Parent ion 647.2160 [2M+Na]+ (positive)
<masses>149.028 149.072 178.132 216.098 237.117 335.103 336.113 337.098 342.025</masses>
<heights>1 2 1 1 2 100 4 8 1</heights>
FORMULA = C14H20N2O4S
GROUPS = amide, methoxy, sulfonamide, benzene ring, piperidine
SMILES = COc1ccc(C)cc1S(=O)(=O)N1CCC(C(N)=O)CC1
INSTRUMENT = Bruker timsTOF Pro 2
COLLISION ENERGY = 60 eV
CCS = 248.1
